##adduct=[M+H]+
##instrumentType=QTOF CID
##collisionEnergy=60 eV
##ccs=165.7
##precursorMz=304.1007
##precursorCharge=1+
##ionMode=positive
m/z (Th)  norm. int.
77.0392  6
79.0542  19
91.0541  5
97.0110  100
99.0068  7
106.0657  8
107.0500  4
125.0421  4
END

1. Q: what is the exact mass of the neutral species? 303.0929
2. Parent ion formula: C16H18NO3S+
3. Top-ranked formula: C16H17NO3S
4. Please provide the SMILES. c1csc(CC(C)C(=O)NC(C(=O)O)c2ccccc2)c1
